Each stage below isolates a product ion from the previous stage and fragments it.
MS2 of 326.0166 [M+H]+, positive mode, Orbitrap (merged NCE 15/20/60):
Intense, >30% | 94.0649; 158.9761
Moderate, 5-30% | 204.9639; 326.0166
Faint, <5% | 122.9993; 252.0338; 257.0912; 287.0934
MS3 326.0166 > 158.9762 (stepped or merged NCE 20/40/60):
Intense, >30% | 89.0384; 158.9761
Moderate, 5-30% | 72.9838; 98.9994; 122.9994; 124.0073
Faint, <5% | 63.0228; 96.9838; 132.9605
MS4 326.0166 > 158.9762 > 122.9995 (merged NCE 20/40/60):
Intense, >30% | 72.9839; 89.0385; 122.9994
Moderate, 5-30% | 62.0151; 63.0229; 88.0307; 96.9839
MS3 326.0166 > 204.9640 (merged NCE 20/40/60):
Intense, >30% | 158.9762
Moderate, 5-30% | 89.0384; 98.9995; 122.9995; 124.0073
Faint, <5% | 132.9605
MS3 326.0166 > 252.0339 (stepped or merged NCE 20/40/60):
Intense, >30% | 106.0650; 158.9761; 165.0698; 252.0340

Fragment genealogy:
C15H14Cl2NOS+ -(C8H9NOS)-> C7H5Cl2+ -(ClH)-> C7H4Cl+
C15H14Cl2NOS+ -(C7H7NO)-> C8H7Cl2S+
Q: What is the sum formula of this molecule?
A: C15H13Cl2NOS
Q: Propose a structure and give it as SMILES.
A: O=C(CSCc1c(Cl)cccc1Cl)Nc1ccccc1
Q: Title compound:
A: 2-[(2,6-dichlorobenzyl)sulfanyl]-N-phenylacetamide
